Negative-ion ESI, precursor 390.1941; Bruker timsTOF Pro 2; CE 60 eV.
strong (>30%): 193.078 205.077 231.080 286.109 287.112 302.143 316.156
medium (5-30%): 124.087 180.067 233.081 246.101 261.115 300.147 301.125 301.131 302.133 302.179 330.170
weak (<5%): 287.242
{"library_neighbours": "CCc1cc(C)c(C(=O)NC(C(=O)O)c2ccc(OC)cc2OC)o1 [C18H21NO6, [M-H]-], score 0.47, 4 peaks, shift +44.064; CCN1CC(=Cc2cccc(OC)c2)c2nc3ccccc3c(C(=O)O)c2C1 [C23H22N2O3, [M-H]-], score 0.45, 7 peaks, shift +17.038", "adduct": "[M-H]-", "formula": "C22H25N5O2", "fragments": "330.170 C20H20N5-, 316.156 C19H18N5-, 302.143 C18H16N5-, 261.115 C16H13N4-, 205.077 C14H9N2-, 193.078 C13H9N2-, 124.087 C6H10N3-", "smiles": "CCN1CC(=Cc2cnc(N(C)C)n2C)c2nc3ccccc3c(C(=O)O)c2C1"}
